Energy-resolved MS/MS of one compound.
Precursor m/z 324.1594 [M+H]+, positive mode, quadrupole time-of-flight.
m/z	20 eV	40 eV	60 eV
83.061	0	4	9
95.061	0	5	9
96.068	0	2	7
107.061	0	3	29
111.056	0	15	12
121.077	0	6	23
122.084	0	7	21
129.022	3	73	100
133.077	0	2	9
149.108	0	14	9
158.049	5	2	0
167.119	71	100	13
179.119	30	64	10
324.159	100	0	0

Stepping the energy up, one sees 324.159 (C15H23ClN5O+) lose its lead to 129.022 (C5H6ClN2+).
{"fragments": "179.119 C10H15N2O+; 167.119 C9H15N2O+; 149.108 C9H13N2+; 129.022 C5H6ClN2+; 122.084 C7H10N2+; 121.077 C7H9N2+; 111.056 C5H7N2O+; 107.061 C6H7N2+", "formula": "C15H22ClN5O", "smiles": "Cn1cc(Cl)c(CNCC2CCCOC2c2nccn2C)n1"}
